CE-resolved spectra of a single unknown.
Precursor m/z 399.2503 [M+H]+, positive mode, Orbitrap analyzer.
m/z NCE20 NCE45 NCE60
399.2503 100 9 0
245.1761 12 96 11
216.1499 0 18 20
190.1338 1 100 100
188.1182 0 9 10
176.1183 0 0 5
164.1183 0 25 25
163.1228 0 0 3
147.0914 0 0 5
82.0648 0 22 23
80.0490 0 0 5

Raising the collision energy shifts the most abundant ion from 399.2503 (C21H31N6O2+) to 190.1338 (C11H16N3+).
1. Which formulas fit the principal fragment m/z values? 245.1761 C14H21N4+, 216.1499 C13H18N3+, 190.1338 C11H16N3+, 188.1182 C11H14N3+, 164.1183 C9H14N3+, 82.0648 C5H8N+
2. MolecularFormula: C21H30N6O2
3. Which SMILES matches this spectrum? Cc1nc(C2CC2)nc(N2CCN(Cc3nnc(C4CCOCC4)o3)CC2)c1C
